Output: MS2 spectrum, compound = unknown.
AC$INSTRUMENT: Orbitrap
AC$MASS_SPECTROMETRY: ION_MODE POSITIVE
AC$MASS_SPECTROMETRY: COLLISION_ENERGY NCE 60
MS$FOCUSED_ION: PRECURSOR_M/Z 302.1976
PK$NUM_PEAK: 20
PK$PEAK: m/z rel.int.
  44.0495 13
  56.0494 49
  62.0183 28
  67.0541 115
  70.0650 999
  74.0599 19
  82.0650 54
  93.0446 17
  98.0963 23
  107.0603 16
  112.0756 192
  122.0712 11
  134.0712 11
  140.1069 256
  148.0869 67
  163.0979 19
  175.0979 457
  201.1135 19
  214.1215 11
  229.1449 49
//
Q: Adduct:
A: [M+H]+
Q: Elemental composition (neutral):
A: C16H23N5O
Q: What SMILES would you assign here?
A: CC(=O)N(C)C1CCN(c2cc(C)nc3cc(C)nn23)CC1
